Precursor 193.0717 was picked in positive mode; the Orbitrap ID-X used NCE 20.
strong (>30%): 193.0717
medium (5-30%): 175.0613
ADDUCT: [M+H]+
NEUTRAL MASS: 192.0647
CANDIDATE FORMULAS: C8H16OS2 (+0.9 ppm), C8H8N4O2 (-1.6 ppm)
FORMULA: C8H8N4O2
FRAGMENTS: 175.0613 C8H7N4O+
NEUTRAL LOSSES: H2O (water) to 175.0613
SMILES: Cn1ccc(-n2cnc(C(=O)O)c2)n1
